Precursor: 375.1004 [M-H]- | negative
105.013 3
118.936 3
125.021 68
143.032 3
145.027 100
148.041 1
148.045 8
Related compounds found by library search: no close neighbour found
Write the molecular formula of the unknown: C16H19F3N2O3S
m/z 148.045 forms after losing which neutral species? C11H8F3NO
Compound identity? N-cyclopentyl-1-[3-(difluoromethyl)-2-fluorobenzoyl]azetidine-3-sulfonamide
Write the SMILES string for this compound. O=C(c1cccc(C(F)F)c1F)N1CC(S(=O)(=O)NC2CCCC2)C1
Instrument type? Bruker timsTOF Pro 2
Which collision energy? 40 eV
Collision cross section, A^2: 202.2
